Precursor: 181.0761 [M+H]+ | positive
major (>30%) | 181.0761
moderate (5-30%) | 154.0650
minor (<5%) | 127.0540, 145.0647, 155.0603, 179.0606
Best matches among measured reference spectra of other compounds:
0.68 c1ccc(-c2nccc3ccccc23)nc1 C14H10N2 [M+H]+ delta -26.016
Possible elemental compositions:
C12H8N2 (+0.4 ppm)
Anyone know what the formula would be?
C12H8N2
Assign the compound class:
Organoheterocyclic compounds / Phenanthrolines
Compound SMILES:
c1cnc2c(c1)ccc1cccnc12
Q: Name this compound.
1,10-phenanthroline
MS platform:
Orbitrap ID-X
Collision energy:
NCE 60%
